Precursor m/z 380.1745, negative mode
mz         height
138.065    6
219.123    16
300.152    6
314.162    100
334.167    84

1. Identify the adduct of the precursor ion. [M+HCOO]-
2. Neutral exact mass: 335.1758
3. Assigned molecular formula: C16H22FN5O2
4. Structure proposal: Cc1cc(CN2CC(F)CC2CNC(=O)Cc2cnn(C)c2)on1
5. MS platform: Bruker timsTOF Pro 2
6. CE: 20 eV
7. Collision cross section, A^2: 185.1
